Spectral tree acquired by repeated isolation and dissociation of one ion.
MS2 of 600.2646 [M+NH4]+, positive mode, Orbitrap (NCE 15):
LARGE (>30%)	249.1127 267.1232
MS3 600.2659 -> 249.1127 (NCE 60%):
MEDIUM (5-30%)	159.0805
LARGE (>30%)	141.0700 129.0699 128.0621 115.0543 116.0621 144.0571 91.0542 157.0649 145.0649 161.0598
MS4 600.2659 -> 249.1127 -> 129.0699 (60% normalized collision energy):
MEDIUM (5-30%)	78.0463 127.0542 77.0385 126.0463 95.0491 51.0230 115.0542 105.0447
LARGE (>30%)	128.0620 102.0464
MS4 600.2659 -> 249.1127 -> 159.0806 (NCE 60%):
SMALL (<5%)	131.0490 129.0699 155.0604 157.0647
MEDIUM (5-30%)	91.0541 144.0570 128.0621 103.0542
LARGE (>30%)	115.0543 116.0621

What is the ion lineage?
C28H42NO13+ -(C14H25NO9)-> C14H17O4+ -(C3H6O3)-> C11H11O+
Formula: C28H38O13
Smiles: COc1cc(C2c3cc(OC)c(OC4OC(CO)C(O)C(O)C4O)c(OC)c3CC(CO)C2CO)cc(OC)c1O
